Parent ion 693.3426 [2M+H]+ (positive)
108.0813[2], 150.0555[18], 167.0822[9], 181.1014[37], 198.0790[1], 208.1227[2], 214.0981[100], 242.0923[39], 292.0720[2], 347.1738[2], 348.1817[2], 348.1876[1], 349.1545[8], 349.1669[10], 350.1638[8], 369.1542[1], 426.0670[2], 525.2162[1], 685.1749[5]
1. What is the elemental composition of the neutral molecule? C22H22N2O2
2. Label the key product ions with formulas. 181.1014 C14H13+; 167.0822 C8H11N2O2+; 150.0555 C8H8NO2+
3. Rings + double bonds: 13
4. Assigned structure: c1cn(CC(=O)NC(C)(c2ccccc2)c2ccccc2)c(=O)cc1C
5. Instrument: Bruker timsTOF Pro 2
6. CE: 40 eV
7. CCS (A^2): 254.4
